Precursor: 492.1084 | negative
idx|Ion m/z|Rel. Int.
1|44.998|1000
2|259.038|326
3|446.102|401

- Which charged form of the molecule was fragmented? [M+HCOO]-
- Anyone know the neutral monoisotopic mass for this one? 447.1098
- Composition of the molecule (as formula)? C23H18ClN5O3
- Fragment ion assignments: 446.102 C23H17ClN5O3-
- Which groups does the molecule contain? amide; benzene ring; furan; pyrazole; pyrimidine; aryl chloride
- Best-matching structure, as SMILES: O=C(NCCn1ncc2c(=O)n(Cc3cccc(Cl)c3)cnc21)c1cc2ccccc2o1
- Instrument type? Orbitrap ID-X
- Collision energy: NCE 15
